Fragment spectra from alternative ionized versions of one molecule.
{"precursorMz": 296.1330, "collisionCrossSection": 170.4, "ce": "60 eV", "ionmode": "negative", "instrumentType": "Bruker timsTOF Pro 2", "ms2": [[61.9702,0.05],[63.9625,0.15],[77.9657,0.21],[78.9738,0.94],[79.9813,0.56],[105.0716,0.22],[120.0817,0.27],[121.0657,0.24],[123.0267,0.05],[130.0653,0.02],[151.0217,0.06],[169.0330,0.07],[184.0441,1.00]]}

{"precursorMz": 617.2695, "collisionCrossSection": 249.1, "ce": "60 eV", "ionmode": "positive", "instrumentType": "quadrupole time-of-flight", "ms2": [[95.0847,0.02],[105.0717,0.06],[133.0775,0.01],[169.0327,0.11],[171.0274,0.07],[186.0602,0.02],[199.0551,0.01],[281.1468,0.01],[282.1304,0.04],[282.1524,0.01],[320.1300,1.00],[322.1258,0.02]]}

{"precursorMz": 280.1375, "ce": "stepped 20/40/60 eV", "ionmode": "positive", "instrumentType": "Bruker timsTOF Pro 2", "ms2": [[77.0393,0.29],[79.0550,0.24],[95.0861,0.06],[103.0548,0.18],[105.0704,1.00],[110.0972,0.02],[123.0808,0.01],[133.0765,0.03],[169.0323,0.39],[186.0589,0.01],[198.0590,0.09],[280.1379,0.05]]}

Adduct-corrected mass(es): 297.1403 from 296.1330 as [M-H]-, 297.1401 from 617.2695 as [2M+Na]+, 297.1408 from 280.1375 as [M+H-H2O]+.
Question: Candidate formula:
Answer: C15H23NO3S
Question: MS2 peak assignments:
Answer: from the [M+H-H2O]+ precursor, 169.0323 C8H9O2S+; 105.0704 C8H9+; 103.0548 C8H7+; 79.0550 C6H7+; 77.0393 C6H5+
Question: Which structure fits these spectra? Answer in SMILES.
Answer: Cc1ccc(S(=O)(=O)NC2CCCCCC2O)c(C)c1
